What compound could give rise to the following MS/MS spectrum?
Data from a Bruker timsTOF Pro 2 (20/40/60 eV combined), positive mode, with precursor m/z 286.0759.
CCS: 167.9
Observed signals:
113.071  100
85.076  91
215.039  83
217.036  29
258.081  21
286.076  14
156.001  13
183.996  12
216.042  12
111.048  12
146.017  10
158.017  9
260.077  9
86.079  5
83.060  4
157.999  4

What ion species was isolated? [M+H]+
Molecular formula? C12H13ClFN3O2
Canonical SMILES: CN1CC(C(=O)Nc2ccc(F)c(Cl)c2)NCC1=O
